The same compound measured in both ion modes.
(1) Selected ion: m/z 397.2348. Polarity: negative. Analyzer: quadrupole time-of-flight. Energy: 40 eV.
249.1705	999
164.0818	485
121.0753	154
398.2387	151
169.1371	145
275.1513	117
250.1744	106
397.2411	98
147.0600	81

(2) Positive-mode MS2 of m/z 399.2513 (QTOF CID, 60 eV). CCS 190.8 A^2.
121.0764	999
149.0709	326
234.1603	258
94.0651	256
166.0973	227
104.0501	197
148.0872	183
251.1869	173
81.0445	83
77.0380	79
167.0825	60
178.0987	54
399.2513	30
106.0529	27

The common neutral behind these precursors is 398.2421 from 397.2348 as [M-H]-; 398.2440 from 399.2513 as [M+H]+.
formula: C21H30N6O2
fragments: from the [M-H]- precursor, 275.1513 C14H19N4O2-; 249.1705 C13H21N4O-; 164.0818 C8H10N3O-; 121.0753 C7H9N2-
smiles: CC(C)C(CNC(=O)C1CCn2cncc2C1)NC(=O)C1CCn2cncc2C1
